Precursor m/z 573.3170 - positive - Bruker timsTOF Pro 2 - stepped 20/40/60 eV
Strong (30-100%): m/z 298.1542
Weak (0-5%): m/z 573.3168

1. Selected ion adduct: [2M+Na]+
2. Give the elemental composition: C15H21N3O2
